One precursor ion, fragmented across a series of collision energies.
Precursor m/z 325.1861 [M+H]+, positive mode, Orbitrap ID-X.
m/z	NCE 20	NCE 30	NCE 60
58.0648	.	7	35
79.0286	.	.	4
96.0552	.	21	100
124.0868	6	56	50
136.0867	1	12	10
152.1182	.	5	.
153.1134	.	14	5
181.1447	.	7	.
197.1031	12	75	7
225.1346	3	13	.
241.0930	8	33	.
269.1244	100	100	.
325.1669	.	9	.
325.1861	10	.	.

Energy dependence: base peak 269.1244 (C11H17N4O4+) at low CE -> 96.0552 (C4H6N3+) at high CE.
Question: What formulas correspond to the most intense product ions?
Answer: 269.1244 C11H17N4O4+; 241.0930 C9H13N4O4+; 225.1346 C10H17N4O2+; 197.1031 C8H13N4O2+; 153.1134 C7H13N4+; 136.0867 C7H10N3+; 124.0868 C6H10N3+; 96.0552 C4H6N3+
Question: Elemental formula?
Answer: C15H24N4O4
Question: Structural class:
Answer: Organoheterocyclic compounds / Pyrrolopyrazoles
Question: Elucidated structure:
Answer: CCOC(=O)n1nc(N)c2c1C(C)(C)N(C(=O)OC(C)(C)C)C2
